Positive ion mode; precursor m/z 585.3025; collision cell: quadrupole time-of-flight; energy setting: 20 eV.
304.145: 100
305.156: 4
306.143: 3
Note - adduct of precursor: [2M+Na]+. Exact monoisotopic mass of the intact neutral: 281.1562. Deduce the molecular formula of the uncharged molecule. C14H23N3OS. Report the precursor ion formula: C28H46N6NaO2S2+.
